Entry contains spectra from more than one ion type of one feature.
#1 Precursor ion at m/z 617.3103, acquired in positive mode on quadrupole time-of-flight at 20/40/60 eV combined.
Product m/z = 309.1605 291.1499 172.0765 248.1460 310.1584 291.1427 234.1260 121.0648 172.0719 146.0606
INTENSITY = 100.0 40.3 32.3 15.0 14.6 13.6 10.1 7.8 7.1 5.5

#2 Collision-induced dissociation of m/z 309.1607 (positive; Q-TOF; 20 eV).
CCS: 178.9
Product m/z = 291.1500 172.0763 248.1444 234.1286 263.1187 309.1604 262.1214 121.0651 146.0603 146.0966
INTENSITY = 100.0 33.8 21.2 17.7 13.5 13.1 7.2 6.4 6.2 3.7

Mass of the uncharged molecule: 308.1515 from 617.3103 as [2M+H]+, 308.1534 from 309.1607 as [M+H]+.
1. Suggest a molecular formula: C19H20N2O2
2. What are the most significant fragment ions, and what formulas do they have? from the [2M+H]+ precursor, 309.1605 C19H21N2O2+, 291.1499 C19H19N2O+, 172.0765 C11H10NO+, 146.0606 C9H8NO+, 121.0648 C8H9O+
3. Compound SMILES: c12ccccc1n(CC)cc2C(=O)NCc1cccc(CO)c1
4. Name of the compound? 1-ethyl-N-{[3-(hydroxymethyl)phenyl]methyl}-1H-indole-3-carboxamide
